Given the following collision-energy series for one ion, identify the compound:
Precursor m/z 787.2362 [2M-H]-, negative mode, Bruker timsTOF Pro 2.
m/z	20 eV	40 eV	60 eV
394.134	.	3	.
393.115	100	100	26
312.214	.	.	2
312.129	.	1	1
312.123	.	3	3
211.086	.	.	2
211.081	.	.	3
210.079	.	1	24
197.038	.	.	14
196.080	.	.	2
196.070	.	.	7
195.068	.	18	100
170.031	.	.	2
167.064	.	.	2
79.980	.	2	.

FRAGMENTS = 210.079 C11H8N5-, 197.038 C8H9N2O2S-, 195.068 C11H7N4-
FORMULA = C19H18N6O2S
SMILES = Cc1cc(S(N)(=O)=O)ccc1CNc1ccc2nnc(-c3ccccc3)n2n1
